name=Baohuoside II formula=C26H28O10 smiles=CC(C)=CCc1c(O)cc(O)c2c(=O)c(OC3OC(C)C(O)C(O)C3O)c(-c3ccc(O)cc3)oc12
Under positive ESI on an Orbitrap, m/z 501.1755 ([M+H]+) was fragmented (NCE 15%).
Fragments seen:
BIG PEAKS [>30%]: m/z 355.1174
MID-SIZE PEAKS [5-30%]: m/z 85.0280 / 129.0541
SMALL PEAKS [<5%]: m/z 71.0487
